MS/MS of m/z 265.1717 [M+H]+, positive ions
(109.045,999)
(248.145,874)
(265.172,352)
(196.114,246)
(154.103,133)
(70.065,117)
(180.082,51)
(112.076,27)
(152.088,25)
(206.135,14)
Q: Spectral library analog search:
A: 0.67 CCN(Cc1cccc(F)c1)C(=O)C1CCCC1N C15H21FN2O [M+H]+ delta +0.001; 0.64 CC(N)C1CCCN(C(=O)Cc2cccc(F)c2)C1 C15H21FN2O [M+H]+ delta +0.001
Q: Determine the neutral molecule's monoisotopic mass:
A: 264.1638
Q: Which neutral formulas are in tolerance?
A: C17H25Cl (-0.2 ppm), C15H21FN2O (+2.4 ppm), C13H26FO2P (-3.9 ppm), C8H18F2N8 (+8.2 ppm); 9 CHNOPSFCl formulas within 10 ppm
Q: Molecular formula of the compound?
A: C15H21FN2O
Q: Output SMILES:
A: CCN(Cc1cccc(F)c1)C(=O)CC1(N)CCC1
Q: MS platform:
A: Bruker timsTOF Pro 2
Q: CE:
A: 20 eV
Q: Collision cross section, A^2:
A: 163.5
